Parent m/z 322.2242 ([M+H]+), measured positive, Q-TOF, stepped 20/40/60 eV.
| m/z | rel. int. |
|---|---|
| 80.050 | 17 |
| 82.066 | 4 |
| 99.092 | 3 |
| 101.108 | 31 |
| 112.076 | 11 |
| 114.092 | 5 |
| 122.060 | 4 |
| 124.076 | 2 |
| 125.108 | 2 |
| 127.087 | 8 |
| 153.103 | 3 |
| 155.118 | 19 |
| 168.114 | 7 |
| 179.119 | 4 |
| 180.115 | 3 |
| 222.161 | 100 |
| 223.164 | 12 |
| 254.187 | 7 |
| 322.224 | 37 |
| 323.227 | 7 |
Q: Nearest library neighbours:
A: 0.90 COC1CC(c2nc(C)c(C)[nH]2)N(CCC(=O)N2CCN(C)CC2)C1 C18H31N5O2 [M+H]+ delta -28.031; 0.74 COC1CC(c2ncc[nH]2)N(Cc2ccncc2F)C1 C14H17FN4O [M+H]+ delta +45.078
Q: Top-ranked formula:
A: C16H27N5O2
Q: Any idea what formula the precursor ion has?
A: C16H28N5O2+
Q: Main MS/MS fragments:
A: 254.187 C13H24N3O2+, 222.161 C12H20N3O+, 168.114 C8H14N3O+, 155.118 C8H15N2O+, 127.087 C6H11N2O+, 112.076 C6H10NO+, 101.108 C5H13N2+, 80.050 C5H6N+
Q: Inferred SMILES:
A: COC1CC(c2ncc[nH]2)N(CCC(=O)N2CCN(C)CC2)C1
